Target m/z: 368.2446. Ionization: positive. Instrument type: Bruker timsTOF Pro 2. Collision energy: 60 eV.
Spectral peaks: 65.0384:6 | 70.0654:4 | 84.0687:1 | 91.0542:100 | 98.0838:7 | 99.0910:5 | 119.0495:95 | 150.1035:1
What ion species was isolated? [M+H]+. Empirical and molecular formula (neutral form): C21H29N5O. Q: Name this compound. 1-methyl-4-({3-[3-(1H-pyrazol-5-yl)piperidine-1-carbonyl]phenyl}methyl)piperazine. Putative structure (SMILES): N1(C)CCN(Cc2cccc(C(=O)N3CCCC(c4ccn[nH]4)C3)c2)CC1.
